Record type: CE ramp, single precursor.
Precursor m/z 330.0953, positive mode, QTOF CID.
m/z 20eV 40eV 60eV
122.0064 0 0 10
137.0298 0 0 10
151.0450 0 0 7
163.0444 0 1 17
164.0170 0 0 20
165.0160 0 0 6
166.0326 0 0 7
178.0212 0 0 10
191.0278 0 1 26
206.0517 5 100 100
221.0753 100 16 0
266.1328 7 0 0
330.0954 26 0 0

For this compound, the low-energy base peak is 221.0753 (C11H13N2OS+) and the high-energy base peak is 206.0517 (C10H10N2OS+).
1. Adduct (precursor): [M+H]+
2. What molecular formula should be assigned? C13H19N3O3S2
3. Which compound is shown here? 1-{6-tert-butyl-4-oxo-3H,4H-thieno[2,3-d]pyrimidin-2-yl}-N,N-dimethylmethanesulfonamide
4. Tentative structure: O=c1[nH]c(CS(=O)(=O)N(C)C)nc2sc(C(C)(C)C)cc12
